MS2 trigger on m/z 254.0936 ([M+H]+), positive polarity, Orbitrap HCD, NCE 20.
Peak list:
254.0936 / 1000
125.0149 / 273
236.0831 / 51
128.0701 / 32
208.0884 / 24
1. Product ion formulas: 236.0831 C13H15ClNO+; 128.0701 C6H10NO2+; 125.0149 C7H6Cl+
2. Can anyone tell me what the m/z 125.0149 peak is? C7H6Cl+
3. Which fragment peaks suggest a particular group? 125.0149 = chlorobenzyl
4. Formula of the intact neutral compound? C13H16ClNO2
5. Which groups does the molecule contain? carboxylic acid; tertiary amine; benzene ring; piperidine; aryl chloride
6. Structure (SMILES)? O=C(O)C1CCCN(Cc2ccccc2Cl)C1
